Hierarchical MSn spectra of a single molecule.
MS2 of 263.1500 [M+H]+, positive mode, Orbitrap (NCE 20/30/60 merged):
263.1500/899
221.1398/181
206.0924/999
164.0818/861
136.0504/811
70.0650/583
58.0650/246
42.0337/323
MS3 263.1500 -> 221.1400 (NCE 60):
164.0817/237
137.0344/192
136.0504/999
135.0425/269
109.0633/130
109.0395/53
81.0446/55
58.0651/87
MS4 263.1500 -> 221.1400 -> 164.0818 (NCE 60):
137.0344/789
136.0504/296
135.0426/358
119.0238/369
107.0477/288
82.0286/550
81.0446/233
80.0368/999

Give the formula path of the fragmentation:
C13H19N4O2+ -(C2H2O)-> C11H17N4O+ -(C3H7N)-> C8H10N3O+
Question: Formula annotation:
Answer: C13H18N4O2
Question: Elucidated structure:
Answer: CCN(C(C)=O)c1ccc(NC(=O)NC2CC2)cn1
